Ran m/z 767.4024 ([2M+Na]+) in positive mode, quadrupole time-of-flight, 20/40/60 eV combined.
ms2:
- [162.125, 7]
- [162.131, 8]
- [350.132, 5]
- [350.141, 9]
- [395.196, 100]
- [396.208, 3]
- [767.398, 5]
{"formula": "C22H24N6", "smiles": "CC(Nc1cc(-c2ccccc2)nc2ncnn12)C(c1ccccc1)N(C)C"}
